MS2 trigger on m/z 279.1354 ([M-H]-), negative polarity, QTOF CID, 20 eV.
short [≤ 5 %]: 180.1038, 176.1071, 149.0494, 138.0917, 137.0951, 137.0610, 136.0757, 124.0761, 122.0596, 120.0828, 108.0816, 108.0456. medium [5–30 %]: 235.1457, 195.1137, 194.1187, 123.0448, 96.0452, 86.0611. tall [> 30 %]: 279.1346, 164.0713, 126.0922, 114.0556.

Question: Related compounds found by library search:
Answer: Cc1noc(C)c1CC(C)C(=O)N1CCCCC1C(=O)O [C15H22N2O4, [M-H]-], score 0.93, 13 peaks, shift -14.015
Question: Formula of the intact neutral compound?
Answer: C14H20N2O4
Question: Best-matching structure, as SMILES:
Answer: Cc1noc(C)c1CC(C)C(=O)N(CC(=O)O)C1CC1
